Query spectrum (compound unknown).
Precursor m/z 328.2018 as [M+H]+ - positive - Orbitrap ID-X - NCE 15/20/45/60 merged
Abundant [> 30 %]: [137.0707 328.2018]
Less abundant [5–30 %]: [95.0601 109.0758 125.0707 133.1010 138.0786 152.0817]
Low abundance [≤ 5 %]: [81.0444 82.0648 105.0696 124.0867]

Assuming [M+H]+, subtracting the adduct gives 328.2018 - 1.0073 = 327.1945 Da for the neutral.
Mass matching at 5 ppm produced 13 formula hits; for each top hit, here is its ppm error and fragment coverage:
C19H25N3O2 -0.5 ppm, 100%
C16H26FN3O3 -4.0 ppm, 100%
C12H22FN9O +4.2 ppm, 100%
Tied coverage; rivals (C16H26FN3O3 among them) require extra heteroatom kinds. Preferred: C19H25N3O2, -0.5 ppm, RDBE 9.
Fragment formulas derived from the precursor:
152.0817 C7H10N3O+, loss of C12H16O
137.0707 C7H9N2O+, loss of C12H17NO
133.1010 C10H13+, loss of C9H13N3O2
125.0707 C6H9N2O+, loss of C13H17NO
109.0758 C6H9N2+, loss of C13H17NO2
Answer: C19H25N3O2, CC(C)c1ccc(CCC(=O)NCc2cnc3n2CCOC3)cc1
